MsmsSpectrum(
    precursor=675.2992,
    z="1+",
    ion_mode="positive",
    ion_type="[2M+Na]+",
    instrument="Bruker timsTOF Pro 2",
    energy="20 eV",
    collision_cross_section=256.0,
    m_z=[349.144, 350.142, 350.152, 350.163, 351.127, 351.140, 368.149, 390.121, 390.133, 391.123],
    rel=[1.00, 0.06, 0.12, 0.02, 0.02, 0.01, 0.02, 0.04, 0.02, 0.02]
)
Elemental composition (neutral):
C18H19FN4O
What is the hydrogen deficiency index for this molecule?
11
